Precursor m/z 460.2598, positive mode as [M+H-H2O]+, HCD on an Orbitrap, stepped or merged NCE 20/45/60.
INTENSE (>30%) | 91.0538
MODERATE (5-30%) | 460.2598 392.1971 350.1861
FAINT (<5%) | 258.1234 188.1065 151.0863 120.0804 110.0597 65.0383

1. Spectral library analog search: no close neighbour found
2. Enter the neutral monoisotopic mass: 477.2628
3. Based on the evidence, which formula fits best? C28H35N3O4
4. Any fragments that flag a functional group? 91.0538 = benzyl/tropylium
5. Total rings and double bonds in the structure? 13
6. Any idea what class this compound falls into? Benzenoids > Benzene and substituted derivatives > Benzoic acids and derivatives
7. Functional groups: amide; methoxy; benzene ring; piperidine
8. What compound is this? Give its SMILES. COc1ccc(C(=O)N(C2CCCC2)C2(C(=O)NCc3ccccc3)CCN(C(C)=O)CC2)cc1
9. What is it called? 1-ACETYL-N-BENZYL-4-(N-CYCLOPENTYL4-METHOXYBENZAMIDO)PIPERIDINE-4-CARBOXAMIDE
